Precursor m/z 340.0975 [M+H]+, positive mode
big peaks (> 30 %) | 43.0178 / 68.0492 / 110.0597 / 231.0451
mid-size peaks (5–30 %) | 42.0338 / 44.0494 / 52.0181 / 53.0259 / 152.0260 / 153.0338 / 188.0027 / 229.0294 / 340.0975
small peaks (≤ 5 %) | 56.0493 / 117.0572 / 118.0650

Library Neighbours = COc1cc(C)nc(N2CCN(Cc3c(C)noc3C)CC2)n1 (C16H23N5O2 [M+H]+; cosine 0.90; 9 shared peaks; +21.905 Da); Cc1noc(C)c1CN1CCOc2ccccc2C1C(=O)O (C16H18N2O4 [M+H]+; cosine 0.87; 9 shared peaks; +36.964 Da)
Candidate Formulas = C16H19Cl2N3O (-0.9 ppm), C14H23ClFNOS2 (+2.5 ppm), C8H16F3N3O8 (+3.8 ppm); 42 CHNOPSFCl formulas within 5 ppm
Formula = C16H19Cl2N3O
Fragments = 231.0451 C10H13Cl2N2+; 110.0597 C6H8NO+; 68.0492 C4H6N+
Smiles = Clc1cccc(N2CCN(Cc3c(C)noc3C)CC2)c1Cl
Instrument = Orbitrap ID-X, MSn scans merged into one pseudo-MS2
Collision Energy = merged NCE 20/30/40/60
